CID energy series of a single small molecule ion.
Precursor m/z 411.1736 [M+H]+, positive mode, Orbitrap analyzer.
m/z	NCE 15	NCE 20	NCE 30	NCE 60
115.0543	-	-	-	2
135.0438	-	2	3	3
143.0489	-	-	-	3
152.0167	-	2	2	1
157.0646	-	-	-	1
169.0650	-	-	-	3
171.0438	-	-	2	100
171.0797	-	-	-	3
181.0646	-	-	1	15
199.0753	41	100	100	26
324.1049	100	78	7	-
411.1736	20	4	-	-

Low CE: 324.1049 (C19H18NO2S+) most intense. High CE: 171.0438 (C11H7O2+) most intense.
Fragments: 324.1049 C19H18NO2S+; 199.0753 C13H11O2+; 181.0646 C13H9O+; 171.0438 C11H7O2+
Formula: C23H26N2O3S
Smiles: C1COCCN1C(CNC(=O)c1c(OCC)ccc2ccccc12)c1cccs1
